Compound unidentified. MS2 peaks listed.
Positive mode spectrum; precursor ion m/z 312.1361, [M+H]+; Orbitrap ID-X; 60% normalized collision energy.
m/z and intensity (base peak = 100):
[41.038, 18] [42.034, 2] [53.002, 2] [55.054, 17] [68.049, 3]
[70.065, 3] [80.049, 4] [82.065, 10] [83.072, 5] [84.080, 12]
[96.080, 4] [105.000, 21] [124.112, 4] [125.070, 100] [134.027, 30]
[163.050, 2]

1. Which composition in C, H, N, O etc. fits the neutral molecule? C14H21N3O3S
2. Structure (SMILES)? CCc1cnc(OC2CCN(S(=O)(=O)C3CC3)CC2)nc1
